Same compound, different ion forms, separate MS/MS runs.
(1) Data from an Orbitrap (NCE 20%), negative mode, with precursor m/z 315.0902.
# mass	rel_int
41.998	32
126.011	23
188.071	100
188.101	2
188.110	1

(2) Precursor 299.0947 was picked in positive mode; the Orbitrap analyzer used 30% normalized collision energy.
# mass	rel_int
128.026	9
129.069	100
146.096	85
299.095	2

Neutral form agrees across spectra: 316.0975 from 315.0902 as [M-H]-; 316.0980 from 299.0947 as [M+H-H2O]+.
{"formula": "C17H17ClN2O2", "fragments": "from the [M+H-H2O]+ precursor, 146.096 C10H12N+; 129.069 C10H9+; 128.026 C6H7ClN+", "smiles": "O=C(NCC1(O)CCc2ccccc21)Nc1ccccc1Cl"}
